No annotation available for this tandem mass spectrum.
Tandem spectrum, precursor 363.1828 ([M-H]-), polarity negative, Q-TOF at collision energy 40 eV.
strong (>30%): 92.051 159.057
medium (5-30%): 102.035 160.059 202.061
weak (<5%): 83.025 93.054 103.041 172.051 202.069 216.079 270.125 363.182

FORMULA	C21H24N4O2
SMILES	Cc1nnc(-c2cccc(C(=O)NCC(Nc3ccccc3)C(C)C)c2)o1
